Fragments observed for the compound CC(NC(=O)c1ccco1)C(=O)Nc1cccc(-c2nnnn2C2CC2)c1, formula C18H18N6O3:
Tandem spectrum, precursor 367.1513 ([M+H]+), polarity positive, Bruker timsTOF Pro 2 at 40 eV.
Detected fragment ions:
95.0131 = 100 <C5H3O2+>
119.0609 = 11
133.0640 = 3 <C9H9O+>
138.0553 = 35 <C7H8NO2+>
159.0924 = 9
202.1080 = 3 <C10H12N5+>
